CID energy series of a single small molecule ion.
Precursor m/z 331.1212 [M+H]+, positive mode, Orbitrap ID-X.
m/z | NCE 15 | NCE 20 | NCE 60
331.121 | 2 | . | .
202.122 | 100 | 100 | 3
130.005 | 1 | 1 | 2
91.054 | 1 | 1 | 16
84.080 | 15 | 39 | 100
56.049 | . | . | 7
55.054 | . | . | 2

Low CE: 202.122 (C13H16NO+) most intense. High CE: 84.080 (C5H10N+) most intense.
fragments	202.122 C13H16NO+, 91.054 C7H7+, 84.080 C5H10N+
formula	C18H19ClN2O2
smiles	O=C(Cc1ccccc1)N1CCCC(Oc2ccncc2Cl)C1
